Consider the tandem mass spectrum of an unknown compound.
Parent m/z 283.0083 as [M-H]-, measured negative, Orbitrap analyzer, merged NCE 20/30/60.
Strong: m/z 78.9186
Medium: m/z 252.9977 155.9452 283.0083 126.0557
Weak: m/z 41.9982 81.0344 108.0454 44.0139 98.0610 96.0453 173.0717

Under [M-H]-, neutral M equals 283.0083 + 1.0073 = 284.0156 Da.
The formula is C11H13BrN2O2 (-1.6 ppm, RDBE 6).
Main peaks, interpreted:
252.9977 C10H10BrN2O-, loss of formaldehyde (CH2O)
155.9452 C5H3BrN-, loss of C6H9NO2
126.0557 C6H8NO2-, loss of C5H4BrN
78.9186 Br-, loss of C11H12N2O2; bromide
41.9982 CNO-, loss of C10H12BrNO; cyanate
Portions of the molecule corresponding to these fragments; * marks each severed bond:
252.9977 *CC1(NC(=O)c2ccncc2Br)CC1
155.9452 *c1ccncc1Br
126.0557 *C(=O)NC1(CCO)CC1
Verdict: c1cncc(Br)c1C(=O)NC1(CCO)CC1 (formula C11H13BrN2O2).
Similar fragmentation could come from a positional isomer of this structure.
